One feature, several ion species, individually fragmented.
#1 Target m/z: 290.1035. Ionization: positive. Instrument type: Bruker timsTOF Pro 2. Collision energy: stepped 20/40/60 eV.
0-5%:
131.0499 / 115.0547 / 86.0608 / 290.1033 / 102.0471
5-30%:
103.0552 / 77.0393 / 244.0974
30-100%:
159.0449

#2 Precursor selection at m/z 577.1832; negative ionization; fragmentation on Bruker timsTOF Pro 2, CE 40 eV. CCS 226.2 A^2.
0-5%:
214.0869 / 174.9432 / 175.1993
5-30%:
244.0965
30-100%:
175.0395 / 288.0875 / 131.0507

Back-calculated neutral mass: 289.0962 from 290.1035 as [M+H]+; 289.0952 from 577.1832 as [2M-H]-.
Question: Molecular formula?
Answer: C15H15NO5
Question: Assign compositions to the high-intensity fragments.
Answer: from the [2M-H]- precursor, 288.0875 C15H14NO5-, 244.0965 C14H14NO3-, 214.0869 C13H12NO2-, 131.0507 C9H7O-
Question: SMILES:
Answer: Cc1c(C(=O)N2CCOCC2C(=O)O)oc2ccccc12
